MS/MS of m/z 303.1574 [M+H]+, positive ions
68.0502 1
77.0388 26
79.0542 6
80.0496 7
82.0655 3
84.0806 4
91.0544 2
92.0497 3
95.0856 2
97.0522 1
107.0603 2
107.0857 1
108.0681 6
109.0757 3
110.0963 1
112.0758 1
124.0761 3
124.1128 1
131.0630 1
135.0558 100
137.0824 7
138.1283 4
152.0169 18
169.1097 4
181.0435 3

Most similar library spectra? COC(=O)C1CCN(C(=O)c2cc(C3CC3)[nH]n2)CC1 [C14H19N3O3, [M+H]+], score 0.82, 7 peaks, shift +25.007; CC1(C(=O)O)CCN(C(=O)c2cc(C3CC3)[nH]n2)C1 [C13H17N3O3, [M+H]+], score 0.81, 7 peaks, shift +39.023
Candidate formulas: C12H23N4O3P (-2.2 ppm), C14H18N6O2 (+3.3 ppm), C18H22O4 (-5.6 ppm), C11H24F2N2O3S (+8.5 ppm); 29 CHNOPSFCl formulas within 10 ppm
Write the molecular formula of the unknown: C14H18N6O2
Label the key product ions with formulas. 137.0824 C6H9N4+; 135.0558 C7H7N2O+; 80.0496 C5H6N+
What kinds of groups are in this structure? amide; methoxy; pyrrolidine; pyrazole
Enter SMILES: COC1CN(C(=O)c2cc(C3CC3)[nH]n2)CC1c1c[nH]nn1
Instrument: Bruker timsTOF Pro 2
Collision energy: 40 eV
CCS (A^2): 172.6
